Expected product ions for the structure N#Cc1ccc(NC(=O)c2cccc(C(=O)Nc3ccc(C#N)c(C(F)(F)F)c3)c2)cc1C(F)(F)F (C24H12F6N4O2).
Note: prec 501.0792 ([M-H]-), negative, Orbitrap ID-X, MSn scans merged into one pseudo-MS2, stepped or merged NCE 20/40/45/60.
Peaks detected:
98.004 44 C7N-
115.030 50 C7H3N2-
118.010 39
143.005 129
158.022 34 C7H3F3N-
163.011 66 C8HF2N2-
185.033 999 C8H4F3N2-
186.017 47 C8H3F3NO-
191.006 115 C9HF2N2O-
211.012 469 C9H2F3N2O-
289.058 232
501.077 735 C24H11F6N4O2-
